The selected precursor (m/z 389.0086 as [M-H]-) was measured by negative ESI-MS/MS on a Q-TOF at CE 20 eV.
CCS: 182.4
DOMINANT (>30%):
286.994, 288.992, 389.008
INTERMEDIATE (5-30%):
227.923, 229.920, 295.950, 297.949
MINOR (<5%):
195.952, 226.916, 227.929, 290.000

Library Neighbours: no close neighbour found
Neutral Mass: 390.0150
Formula: C16H15BrN4OS
Smiles: CCC(Sc1nc2cc(Br)cnc2[nH]1)C(=O)Nc1ccccc1
